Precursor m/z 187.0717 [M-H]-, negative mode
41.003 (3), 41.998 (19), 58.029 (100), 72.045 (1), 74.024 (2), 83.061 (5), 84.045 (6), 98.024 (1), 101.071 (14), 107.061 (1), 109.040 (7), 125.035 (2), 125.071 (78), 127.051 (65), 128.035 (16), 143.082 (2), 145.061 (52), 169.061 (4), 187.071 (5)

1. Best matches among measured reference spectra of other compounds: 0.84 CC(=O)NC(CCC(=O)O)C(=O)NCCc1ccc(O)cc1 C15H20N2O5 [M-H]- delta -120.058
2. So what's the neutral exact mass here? 188.0797
3. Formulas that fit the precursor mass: C8H13FN2S (+3.3 ppm), C7H12N2O4 (-3.9 ppm)
4. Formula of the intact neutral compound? C7H12N2O4
5. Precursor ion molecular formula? C7H11N2O4-
6. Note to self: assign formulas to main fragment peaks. 145.061 C5H9N2O3-; 127.051 C5H7N2O2-; 125.071 C6H9N2O-; 58.029 C2H4NO-; 41.998 CNO-
7. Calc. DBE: 3
8. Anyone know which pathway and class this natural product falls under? Amino acids and Peptides / Small peptides
9. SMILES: CC(=O)NC(CCC(N)=O)C(=O)O
10. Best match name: N-Acetyl-L-glutamine
11. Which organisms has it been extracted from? Caenorhabditis elegans
12. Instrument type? Orbitrap ID-X
13. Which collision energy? NCE 30
